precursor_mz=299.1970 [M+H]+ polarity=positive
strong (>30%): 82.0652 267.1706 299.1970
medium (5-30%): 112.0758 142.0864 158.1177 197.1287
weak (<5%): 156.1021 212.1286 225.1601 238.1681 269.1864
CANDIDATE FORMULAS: C8H26N8O2S (-0.7 ppm), C15H26N2O4 (+1.6 ppm), C10H27ClN6O2 (+4.4 ppm); 7 CHNOPSFCl formulas within 5 ppm
FORMULA: C15H26N2O4
FRAGMENTS: 267.1706 C14H23N2O3+; 142.0864 C7H12NO2+; 82.0652 C5H8N+
RDBE: 4
SMILES: C(=O)(C1CCN(OC)CC1)N1CCOC(C2CCCO2)C1
INSTRUMENT: Orbitrap ID-X
COLLISION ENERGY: NCE 20%
